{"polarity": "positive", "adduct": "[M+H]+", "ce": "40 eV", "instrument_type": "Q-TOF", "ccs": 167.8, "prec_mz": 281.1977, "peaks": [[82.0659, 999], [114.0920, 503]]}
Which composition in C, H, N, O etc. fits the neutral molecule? C14H24N4O2. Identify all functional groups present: amide; methoxy; tertiary amine; pyrrolidine; pyrazole. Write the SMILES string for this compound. Cn1cc(NC(=O)C2CC(OC)CN2C)c(C(C)C)n1.
